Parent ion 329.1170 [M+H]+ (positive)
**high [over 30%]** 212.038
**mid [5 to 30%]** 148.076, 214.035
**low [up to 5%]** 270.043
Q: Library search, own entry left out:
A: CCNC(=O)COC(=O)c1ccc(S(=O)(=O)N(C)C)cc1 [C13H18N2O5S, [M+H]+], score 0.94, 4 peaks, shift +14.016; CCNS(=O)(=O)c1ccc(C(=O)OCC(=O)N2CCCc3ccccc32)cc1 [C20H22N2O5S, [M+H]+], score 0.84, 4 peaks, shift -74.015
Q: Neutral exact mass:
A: 328.1093
Q: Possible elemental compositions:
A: C14H20N2O5S (+1.3 ppm), C17H16F4O2 (+3.3 ppm), C10H20N2O10 (-6.3 ppm), C13H21N4O2PS (-7.8 ppm); 66 CHNOPSFCl formulas within 10 ppm
Q: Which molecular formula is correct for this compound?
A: C14H20N2O5S
Q: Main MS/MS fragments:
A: 212.038 C9H10NO3S+
Q: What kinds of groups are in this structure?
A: ester, amide, sulfonamide, benzene ring
Q: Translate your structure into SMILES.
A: CC(C)NC(=O)COC(=O)c1ccc(S(=O)(=O)N(C)C)cc1
Q: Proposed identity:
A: [(propan-2-yl)carbamoyl]methyl 4-(dimethylsulfamoyl)benzoate
Q: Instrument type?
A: Bruker timsTOF Pro 2
Q: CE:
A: 20 eV
Q: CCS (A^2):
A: 184.4
